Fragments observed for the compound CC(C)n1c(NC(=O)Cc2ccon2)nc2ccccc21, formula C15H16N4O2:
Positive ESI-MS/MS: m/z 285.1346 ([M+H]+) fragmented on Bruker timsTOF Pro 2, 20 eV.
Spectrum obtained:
- Intense (30-100%): 134.072,176.119,243.089,285.135
- Moderate (5-30%): 160.051,202.098
Collision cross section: 163.0
